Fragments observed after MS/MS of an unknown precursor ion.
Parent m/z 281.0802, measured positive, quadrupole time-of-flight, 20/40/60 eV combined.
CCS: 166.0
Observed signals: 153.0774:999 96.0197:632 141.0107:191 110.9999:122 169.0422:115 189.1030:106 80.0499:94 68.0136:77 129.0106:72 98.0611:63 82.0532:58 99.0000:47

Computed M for [M+H]+: 281.0802 - 1.0073 = 280.0729
Of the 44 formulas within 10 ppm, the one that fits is C12H13ClN4O2 (+0.8 ppm, RDBE 8).
With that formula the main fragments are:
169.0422 C9H10ClO+, loss of C3H4N4O
153.0774 C6H9N4O+, loss of C6H5ClO
141.0107 C7H6ClO+, loss of C5H8N4O
129.0106 C6H6ClO+, loss of C6H8N4O
110.9999 C6H4Cl+, loss of C6H10N4O2
99.0000 C5H4Cl+, loss of C7H10N4O2
96.0197 C3H2N3O+, loss of C9H12ClNO
Substructures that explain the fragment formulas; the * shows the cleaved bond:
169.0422 *CC(C)Oc1ccc(Cl)cc1
153.0774 *C(C)CNC(=O)c1c[nH]nn1
141.0107 *C(*)Oc1ccc(Cl)cc1
129.0106 *Oc1ccc(Cl)cc1
This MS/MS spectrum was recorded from CC(CNC(=O)c1c[nH]nn1)Oc1ccc(Cl)cc1, which has the formula C12H13ClN4O2.
